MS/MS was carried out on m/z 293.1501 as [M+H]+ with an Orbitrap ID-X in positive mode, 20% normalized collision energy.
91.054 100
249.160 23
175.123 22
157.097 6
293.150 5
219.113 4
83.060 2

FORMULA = C15H20N2O4
FRAGMENTS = 249.160 C14H21N2O2+; 219.113 C12H15N2O2+; 175.123 C11H15N2+; 157.097 C7H13N2O2+; 91.054 C7H7+
DIAGNOSTIC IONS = 91.054 = benzyl/tropylium
SMILES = CCOC(=O)C1CNCCN1C(=O)OCc1ccccc1
NAME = 1-Benzyl 2-ethyl piperazine-1,2-dicarboxylate
